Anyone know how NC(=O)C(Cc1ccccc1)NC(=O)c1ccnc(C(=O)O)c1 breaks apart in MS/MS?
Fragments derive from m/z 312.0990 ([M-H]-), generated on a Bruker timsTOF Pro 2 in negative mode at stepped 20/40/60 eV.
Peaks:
121.040 14
165.030 2
177.054 7
268.109 100
312.100 17
